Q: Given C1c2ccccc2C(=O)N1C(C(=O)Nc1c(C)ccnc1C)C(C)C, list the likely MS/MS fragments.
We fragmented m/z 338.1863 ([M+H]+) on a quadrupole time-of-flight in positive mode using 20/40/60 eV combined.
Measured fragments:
188.1078	100	C12H14NO+
134.0609	38	C8H8NO+
338.1868	33	C20H24N3O2+
146.0610	16	C9H8NO+
216.1026	8	C13H14NO2+
116.0503	6	C8H6N+
123.0927	6	C7H11N2+
149.0717	4	C8H9N2O+
91.0549	3	C7H7+
CCS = 182.3
